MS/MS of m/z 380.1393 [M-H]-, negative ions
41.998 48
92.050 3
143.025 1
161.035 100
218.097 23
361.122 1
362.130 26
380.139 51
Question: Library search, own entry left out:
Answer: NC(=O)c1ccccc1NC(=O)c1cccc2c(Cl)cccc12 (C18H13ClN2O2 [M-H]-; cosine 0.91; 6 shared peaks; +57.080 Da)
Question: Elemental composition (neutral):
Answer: C24H19N3O2
Question: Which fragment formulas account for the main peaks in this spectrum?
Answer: 362.130 C24H16N3O-, 161.035 C8H5N2O2-, 41.998 CNO-
Question: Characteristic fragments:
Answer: 41.998 = cyanate
Question: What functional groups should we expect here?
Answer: amide, benzene ring, pyridine
Question: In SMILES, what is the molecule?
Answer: Cc1ccc(-c2cc(C(=O)Nc3ccccc3C(N)=O)c3ccccc3n2)cc1
Question: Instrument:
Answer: Orbitrap ID-X, MSn scans merged into one pseudo-MS2
Question: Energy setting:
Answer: stepped or merged NCE 20/40/45/60
